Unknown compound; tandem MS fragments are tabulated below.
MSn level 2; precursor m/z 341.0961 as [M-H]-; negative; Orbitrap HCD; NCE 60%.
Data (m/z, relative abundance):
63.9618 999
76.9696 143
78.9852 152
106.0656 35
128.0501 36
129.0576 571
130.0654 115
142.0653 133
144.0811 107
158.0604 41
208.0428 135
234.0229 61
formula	C18H18N2O3S
smiles	Cc1ccc(NC(=O)CS(=O)(=O)c2cn(C)c3ccccc23)cc1
